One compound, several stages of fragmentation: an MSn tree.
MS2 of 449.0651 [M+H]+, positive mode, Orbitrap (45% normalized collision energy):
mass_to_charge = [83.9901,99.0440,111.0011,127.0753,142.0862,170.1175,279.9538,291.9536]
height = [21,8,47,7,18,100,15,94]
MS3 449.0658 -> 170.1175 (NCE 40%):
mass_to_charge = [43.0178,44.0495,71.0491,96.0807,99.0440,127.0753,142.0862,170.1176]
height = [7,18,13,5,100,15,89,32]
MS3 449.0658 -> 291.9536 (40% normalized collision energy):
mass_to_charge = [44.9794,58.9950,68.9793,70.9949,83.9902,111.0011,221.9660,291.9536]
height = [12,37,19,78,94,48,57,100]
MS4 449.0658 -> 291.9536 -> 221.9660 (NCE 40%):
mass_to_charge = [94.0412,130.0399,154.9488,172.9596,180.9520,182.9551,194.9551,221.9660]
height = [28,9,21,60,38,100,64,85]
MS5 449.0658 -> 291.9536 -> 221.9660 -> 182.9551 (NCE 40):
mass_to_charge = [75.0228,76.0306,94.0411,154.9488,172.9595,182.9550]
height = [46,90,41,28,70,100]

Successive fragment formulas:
C19H22BrN4O2S+ -(C10H6BrN3S)-> C9H16NO2+
C19H22BrN4O2S+ -(C8H15NO2)-> C11H7BrN3S+
Suggest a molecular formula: C19H21BrN4O2S. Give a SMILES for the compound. CCOC(=O)C1CCCN(Cc2cn3c(-c4ccc(Br)cc4)nnc3s2)C1.
